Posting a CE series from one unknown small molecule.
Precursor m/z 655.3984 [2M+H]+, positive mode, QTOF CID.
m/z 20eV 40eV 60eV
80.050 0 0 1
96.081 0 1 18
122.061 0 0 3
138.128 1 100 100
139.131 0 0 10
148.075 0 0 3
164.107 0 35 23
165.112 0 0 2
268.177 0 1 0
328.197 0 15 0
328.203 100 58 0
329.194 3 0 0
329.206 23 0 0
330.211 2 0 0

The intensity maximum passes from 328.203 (C19H26N3O2+) at low energy to 138.128 (C9H16N+) at high energy.
Fragments: 328.203 C19H26N3O2+; 164.107 C10H14NO+; 138.128 C9H16N+; 96.081 C6H10N+
Formula: C19H25N3O2
Smiles: CC(=O)Nc1cccc(CNC(=O)c2cc(C)n(C(C)C)c2C)c1
